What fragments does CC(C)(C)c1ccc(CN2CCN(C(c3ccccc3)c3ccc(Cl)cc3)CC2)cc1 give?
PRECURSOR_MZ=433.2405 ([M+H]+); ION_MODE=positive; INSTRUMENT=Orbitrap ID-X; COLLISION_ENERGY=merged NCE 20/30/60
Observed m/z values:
165.070 21
166.078 56
183.080 3
201.046 100
231.186 3
